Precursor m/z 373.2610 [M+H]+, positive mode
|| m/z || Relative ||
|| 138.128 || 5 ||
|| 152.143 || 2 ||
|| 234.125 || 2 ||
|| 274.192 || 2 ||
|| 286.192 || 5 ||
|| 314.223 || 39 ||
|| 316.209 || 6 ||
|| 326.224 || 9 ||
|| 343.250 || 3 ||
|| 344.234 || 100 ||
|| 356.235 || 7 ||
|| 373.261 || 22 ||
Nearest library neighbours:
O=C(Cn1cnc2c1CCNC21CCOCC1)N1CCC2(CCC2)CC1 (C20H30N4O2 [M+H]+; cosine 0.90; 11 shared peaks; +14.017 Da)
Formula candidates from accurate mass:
C18H33FN4O3 (+0.1 ppm), C16H35F3N4S (+0.7 ppm), C14H32N10S (+1.4 ppm), C21H32N4O2 (+3.2 ppm), C18H36ClF3N2 (+4.9 ppm); 23 CHNOPSFCl formulas within 10 ppm
Identify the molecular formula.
C21H32N4O2
Key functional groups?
amide, secondary amine, piperidine, imidazole
Tentative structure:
O=C(Cn1cnc2c1CCNC21CCOCC1)N1CCC(C2CCC2)CC1
Which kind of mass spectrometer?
Bruker timsTOF Pro 2
CE:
40 eV
CCS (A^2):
201.2
